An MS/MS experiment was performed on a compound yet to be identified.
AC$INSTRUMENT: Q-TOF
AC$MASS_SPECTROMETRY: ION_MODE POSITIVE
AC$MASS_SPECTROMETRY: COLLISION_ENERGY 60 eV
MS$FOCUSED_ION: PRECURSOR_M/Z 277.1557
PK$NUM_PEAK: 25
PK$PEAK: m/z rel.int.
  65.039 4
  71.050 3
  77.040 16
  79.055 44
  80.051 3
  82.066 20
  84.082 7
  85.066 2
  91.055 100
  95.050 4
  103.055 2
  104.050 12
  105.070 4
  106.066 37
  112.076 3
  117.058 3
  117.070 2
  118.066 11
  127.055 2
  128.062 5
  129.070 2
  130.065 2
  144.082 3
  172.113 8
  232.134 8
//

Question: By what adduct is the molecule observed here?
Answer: [M+H]+
Question: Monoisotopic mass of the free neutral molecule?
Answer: 276.1474
Question: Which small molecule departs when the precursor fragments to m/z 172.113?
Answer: C3H7NO3
Question: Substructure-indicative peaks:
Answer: 91.055 = benzyl/tropylium; 84.082 = tetrahydropyridinium (piperidine type); 77.040 = phenyl
Question: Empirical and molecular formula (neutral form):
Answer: C15H20N2O3
Question: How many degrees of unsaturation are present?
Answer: 7
Question: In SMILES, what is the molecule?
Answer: COC(=O)C1CCN(C(=O)C(N)c2ccccc2)CC1
